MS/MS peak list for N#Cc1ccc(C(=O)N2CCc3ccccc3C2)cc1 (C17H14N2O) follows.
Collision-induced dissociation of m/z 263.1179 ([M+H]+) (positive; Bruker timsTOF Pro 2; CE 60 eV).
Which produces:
tall [above 30% of base peak]: 102.0343. medium [5-30%]: 75.0235; 76.0189; 91.0549; 115.0546. short [below 5%]: 74.0160; 120.0451.
